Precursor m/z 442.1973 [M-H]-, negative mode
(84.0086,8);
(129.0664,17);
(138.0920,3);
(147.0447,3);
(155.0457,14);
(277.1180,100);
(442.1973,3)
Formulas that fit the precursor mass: C24H30FN3O2S (+0.7 ppm), C15H30F5N3O6 (-2.0 ppm), C23H29N3O6 (-2.4 ppm); 67 CHNOPSFCl formulas within 5 ppm. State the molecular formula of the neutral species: C23H29N3O6. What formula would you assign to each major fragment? 277.1180 C14H17N2O4-; 155.0457 C6H7N2O3-; 129.0664 C5H9N2O2-; 84.0086 C3H2NO2-. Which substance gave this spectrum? VHL Ligand 8. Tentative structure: Cc1cc(C(C(=O)N2CC(O)CC2C(=O)NC(CC(=O)O)c2ccccc2)C(C)C)on1. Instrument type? Orbitrap ID-X. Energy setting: 30% (normalized).
